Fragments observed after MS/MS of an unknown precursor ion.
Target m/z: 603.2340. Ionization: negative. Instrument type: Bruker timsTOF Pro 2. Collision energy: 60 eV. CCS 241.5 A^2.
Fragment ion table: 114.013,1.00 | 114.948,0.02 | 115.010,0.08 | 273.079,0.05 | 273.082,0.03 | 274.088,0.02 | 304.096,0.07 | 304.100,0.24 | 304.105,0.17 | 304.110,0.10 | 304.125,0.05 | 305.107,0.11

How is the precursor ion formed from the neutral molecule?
[2M-H]-
Anyone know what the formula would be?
C15H18N4OS
Proposed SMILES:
Cc1nnc(NC(=O)NC(Cc2ccccc2)C2CC2)s1
